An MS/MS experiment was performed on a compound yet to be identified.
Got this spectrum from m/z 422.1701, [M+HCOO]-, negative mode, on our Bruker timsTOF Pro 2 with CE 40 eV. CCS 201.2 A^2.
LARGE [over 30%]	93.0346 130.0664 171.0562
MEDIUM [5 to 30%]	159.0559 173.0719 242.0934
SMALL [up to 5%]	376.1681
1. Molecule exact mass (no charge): 377.1739
2. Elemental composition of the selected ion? C23H24N3O5-
3. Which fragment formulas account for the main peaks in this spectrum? 242.0934 C13H12N3O2-; 173.0719 C10H9N2O-; 171.0562 C10H7N2O-; 159.0559 C9H7N2O-; 130.0664 C9H8N-; 93.0346 C6H5O-
4. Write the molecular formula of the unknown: C22H23N3O3
5. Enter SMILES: NC(=O)c1cn(CC(=O)NC2CC(COc3ccccc3)C2)c2ccccc12
